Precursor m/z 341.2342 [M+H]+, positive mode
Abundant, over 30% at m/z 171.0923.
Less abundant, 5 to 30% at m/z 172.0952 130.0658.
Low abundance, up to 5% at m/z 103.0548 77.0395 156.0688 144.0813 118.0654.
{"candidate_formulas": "C20H28N4O (+1.8 ppm), C12H32N6O3S (+3.7 ppm), C16H34ClFN2O2 (-6.9 ppm), C17H32N4OS (-8.1 ppm); 21 CHNOPSFCl formulas within 10 ppm", "formula": "C20H28N4O", "diagnostic_ions": "77.0395 = phenyl", "smiles": "Cc1nn(-c2ccccc2)cc1CNC1CCN(C2CCOC2)CC1", "instrument": "Bruker timsTOF Pro 2", "collision_energy": "stepped 20/40/60 eV", "ccs": "182.3"}
